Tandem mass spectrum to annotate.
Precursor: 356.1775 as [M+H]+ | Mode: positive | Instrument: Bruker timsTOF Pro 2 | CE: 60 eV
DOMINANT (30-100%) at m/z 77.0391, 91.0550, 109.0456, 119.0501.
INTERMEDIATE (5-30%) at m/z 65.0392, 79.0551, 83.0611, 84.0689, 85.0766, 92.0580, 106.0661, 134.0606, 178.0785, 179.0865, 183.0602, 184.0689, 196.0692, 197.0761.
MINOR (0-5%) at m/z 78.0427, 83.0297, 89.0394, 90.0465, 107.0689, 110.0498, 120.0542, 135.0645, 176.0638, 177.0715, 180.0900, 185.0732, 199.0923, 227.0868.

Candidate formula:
C20H22FN3O2
Which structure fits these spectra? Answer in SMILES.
NCc1cccc(C(=O)N2CCN(C(=O)Cc3ccccc3F)CC2)c1
